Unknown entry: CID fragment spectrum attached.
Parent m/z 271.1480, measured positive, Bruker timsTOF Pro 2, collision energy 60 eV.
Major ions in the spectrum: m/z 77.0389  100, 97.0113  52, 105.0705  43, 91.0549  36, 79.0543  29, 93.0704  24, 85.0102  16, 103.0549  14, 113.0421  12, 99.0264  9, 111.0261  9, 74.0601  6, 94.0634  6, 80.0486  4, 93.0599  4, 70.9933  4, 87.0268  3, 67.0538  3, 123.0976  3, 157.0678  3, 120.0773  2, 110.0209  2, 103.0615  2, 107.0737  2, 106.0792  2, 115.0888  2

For [M+H]+ the neutral molecule weighs 271.1480 - 1.0073 = 270.1407.
Within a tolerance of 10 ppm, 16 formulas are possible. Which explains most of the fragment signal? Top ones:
C11H16F2N6 +1.0 ppm, 68%
C13H22N2O2S +1.9 ppm, 95%
C18H19FO -4.7 ppm, 65%
C14H23O3P +8.3 ppm, 65%
C15H20F2O2 -8.9 ppm, 78%
For C13H22N2O2S, m/z 74.0601 corresponds to C3H8NO+; C15H20F2O2 offers no such fragment.
Record: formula C13H22N2O2S; mass accuracy +1.9 ppm; RDBE 4; chosen by fragment support.
Consistent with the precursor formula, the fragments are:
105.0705 C8H9+, loss of C5H14N2O2S
97.0113 C5H5S+, loss of C8H18N2O2
91.0549 C7H7+, loss of C6H16N2O2S
79.0543 C6H7+, loss of C7H16N2O2S
77.0389 C6H5+, loss of C7H18N2O2S
Product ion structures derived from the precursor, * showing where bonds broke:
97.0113 *CC1(*)CCSC1
It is 3-(cyclopropylmethyl)-1-{6-oxa-2-thiaspiro[4.5]decan-9-yl}urea, C13H22N2O2S; SMILES string O=C(NCC1CC1)NC1CCOC2(CCSC2)C1.
Why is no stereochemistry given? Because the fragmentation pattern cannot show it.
